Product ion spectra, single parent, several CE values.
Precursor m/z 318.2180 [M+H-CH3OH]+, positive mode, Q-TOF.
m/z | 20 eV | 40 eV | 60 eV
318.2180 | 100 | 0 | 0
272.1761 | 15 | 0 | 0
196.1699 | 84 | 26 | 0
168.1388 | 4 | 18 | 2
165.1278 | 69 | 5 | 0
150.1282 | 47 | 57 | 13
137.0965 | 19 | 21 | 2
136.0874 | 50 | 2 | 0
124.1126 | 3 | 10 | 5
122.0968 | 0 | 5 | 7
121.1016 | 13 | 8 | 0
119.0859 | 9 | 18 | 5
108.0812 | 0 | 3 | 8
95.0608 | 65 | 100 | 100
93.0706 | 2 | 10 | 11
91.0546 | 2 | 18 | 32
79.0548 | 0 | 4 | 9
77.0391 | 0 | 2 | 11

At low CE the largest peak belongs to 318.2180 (C18H28N3O2+); by high CE, 95.0608 (C5H7N2+) is largest.
{"formula": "C19H31N3O3", "smiles": "CCOC1CC(N(C)C(=O)C(OC)c2cnn(C)c2)C12CCCCC2"}
